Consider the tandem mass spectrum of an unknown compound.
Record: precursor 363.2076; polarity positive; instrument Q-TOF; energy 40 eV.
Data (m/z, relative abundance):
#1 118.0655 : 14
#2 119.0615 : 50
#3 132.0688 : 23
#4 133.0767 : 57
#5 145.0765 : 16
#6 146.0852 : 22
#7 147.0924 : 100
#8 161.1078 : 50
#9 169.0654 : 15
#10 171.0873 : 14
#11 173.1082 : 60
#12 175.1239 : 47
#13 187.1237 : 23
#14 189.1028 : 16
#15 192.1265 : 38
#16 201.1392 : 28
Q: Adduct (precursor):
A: [M+H]+
Q: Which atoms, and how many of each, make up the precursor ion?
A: C23H27N2O2+
Q: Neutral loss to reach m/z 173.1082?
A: C12H14O2
Q: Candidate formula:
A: C23H26N2O2
Q: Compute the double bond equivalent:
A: 12
Q: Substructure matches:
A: alcohol; aniline nitrogen; benzene ring; piperidine
Q: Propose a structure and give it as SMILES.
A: OC1CCN(c2ccccc2NCCOc2ccc3ccccc3c2)CC1
